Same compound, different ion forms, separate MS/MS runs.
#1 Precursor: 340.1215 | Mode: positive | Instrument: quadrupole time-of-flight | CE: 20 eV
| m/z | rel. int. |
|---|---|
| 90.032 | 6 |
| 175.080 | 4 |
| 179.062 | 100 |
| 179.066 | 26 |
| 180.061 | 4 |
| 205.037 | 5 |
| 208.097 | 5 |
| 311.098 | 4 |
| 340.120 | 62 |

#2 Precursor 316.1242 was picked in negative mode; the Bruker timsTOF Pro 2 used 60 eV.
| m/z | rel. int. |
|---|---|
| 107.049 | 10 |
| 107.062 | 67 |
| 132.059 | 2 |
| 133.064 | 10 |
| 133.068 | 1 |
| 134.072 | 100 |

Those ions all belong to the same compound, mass 317.1323 from 340.1215 as [M+Na]+, 317.1315 from 316.1242 as [M-H]-.
{"formula": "C15H19N5OS", "fragments": "from the [M+Na]+ precursor, 311.098 C14H16N4NaOS+, 180.061 C8H10N3S+, 179.062 C7H12N2NaS+, 90.032 C4H5NNa+", "smiles": "Cc1cnc(C(C)CNC(=O)Nc2cnc(C3CC3)nc2)s1", "name": "1-(2-cyclopropylpyrimidin-5-yl)-3-[2-(5-methyl-1,3-thiazol-2-yl)propyl]urea"}
